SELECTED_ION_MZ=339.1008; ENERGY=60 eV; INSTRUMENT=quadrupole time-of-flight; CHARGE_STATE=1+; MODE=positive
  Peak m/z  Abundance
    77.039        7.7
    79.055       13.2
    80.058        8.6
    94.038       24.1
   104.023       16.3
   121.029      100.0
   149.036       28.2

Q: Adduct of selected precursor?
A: [M+H]+
Q: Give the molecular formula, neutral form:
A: C15H18N2O5S
Q: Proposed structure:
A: O=C(O)c1ccc(S(=O)(=O)NCC(=O)N2CCC3CC3C2)cc1
